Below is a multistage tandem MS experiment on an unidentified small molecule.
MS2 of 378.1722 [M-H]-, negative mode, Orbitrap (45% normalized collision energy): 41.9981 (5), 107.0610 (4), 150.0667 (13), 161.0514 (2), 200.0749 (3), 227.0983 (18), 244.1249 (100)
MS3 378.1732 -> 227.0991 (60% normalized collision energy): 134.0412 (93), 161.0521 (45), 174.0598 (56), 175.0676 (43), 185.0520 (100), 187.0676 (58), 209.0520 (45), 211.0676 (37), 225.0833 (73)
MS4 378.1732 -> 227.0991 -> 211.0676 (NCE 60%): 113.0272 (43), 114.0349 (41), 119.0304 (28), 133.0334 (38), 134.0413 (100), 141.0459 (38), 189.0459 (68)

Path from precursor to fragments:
C21H21FN5O- -(C7H9N3O)-> C14H12FN2- -(CH4)-> C13H8FN2-
formula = C21H22FN5O
smiles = O=C(CCc1cncnc1)N1CCCCC1c1ncc(-c2cccc(F)c2)[nH]1
